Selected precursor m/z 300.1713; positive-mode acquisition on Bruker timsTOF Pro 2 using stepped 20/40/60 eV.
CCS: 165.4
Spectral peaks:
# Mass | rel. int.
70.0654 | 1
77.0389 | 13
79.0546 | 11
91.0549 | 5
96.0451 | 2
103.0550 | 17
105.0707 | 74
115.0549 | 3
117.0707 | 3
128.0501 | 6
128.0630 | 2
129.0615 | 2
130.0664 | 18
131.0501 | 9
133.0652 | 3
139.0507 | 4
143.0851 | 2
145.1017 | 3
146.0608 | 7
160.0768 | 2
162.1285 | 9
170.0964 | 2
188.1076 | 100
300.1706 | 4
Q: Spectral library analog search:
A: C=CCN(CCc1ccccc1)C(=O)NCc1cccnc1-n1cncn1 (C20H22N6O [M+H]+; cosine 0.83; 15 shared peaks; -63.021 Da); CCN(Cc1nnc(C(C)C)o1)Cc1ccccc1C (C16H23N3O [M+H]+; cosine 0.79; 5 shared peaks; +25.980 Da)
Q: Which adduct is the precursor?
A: [M+H]+
Q: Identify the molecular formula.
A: C17H21N3O2
Q: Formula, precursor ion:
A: C17H22N3O2+
Q: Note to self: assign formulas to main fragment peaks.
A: 188.1076 C12H14NO+, 130.0664 C9H8N+, 105.0707 C8H9+, 103.0550 C8H7+, 77.0389 C6H5+
Q: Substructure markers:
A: 91.0549 = benzyl/tropylium, 77.0389 = phenyl
Q: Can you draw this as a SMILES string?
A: c1ccccc1CCN(CC=C)C(=O)NCc1cc(C)on1
